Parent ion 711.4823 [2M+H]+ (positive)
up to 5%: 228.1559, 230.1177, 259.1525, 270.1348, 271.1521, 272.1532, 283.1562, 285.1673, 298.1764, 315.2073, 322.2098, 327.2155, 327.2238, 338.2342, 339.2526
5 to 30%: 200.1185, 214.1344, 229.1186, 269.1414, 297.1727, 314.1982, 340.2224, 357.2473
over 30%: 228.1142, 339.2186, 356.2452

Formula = C20H29N5O
Fragments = 356.2452 C20H30N5O+; 339.2186 C20H27N4O+; 269.1414 C15H17N4O+; 228.1142 C13H14N3O+; 200.1185 C12H14N3+
Smiles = CC(N)C1CCCN(C(=O)c2cc(C3CC3)nc3c2cnn3C(C)C)C1
Instrument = Bruker timsTOF Pro 2
Collision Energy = 60 eV
Ccs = 275.8
